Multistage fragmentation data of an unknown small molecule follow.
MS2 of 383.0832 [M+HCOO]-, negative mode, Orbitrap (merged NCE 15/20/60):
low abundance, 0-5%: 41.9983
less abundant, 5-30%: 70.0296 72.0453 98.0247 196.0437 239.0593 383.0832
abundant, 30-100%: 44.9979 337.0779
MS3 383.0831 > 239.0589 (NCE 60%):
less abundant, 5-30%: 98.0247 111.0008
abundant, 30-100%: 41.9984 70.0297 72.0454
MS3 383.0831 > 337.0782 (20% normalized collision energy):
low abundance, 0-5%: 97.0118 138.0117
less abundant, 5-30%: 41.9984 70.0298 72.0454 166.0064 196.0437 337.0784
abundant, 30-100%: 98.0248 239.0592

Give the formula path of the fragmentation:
C17H20ClN2O4S- -(C6H8O2S)-> C11H12ClN2O2-
C17H20ClN2O4S- -(CH2O2)-> C16H18ClN2O2S-
formula	C16H19ClN2O2S
smiles	CC(O)(CNC(=O)NCc1ccc(Cl)cc1)Cc1ccsc1
